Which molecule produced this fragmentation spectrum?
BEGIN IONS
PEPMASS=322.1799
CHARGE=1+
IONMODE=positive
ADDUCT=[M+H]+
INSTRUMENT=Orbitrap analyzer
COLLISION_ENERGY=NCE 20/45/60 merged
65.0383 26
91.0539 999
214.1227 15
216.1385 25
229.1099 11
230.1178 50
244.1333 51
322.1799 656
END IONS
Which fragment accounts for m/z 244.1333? C15H18NO2+
Elemental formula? C21H23NO2
What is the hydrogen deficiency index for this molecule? 11
Top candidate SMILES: c1cc(OC)cc2c1C1CCCCC1N(Cc1ccccc1)C2=O
